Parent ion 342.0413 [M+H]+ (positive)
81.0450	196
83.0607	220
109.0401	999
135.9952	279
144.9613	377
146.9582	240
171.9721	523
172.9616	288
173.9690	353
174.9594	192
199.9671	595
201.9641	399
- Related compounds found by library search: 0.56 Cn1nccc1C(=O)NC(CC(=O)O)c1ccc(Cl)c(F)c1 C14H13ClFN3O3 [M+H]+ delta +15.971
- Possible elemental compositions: C14H13Cl2N3O3 (+1.8 ppm), C15H13F2NO2S2 (-4.6 ppm), C13H7F4N5S (-5.3 ppm); 115 CHNOPSFCl formulas within 10 ppm
- Candidate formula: C14H13Cl2N3O3
- Substructures: ester, amide, methoxy, benzene ring, pyrazole, aryl chloride
- SMILES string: COC(=O)C(NC(=O)c1ccnn1C)c1ccc(Cl)cc1Cl
- MS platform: Bruker timsTOF Pro 2
- Collision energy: 60 eV
- Collision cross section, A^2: 181.9
